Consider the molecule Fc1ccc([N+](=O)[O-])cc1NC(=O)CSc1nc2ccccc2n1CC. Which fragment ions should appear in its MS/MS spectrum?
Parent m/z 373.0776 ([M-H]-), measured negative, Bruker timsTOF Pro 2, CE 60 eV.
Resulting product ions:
data <- data.frame(mz = c(105.022, 117.022, 117.046, 133.017, 148.009, 149.018, 163.015, 177.049),
  intensity = c(66, 200, 820, 983, 195, 999, 384, 457),
  ion = c(NA, NA, "C7H5N2-", NA, NA, "C7H5N2S-", "C7H3N2O3-", "C9H9N2S-"))
CCS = 187.5
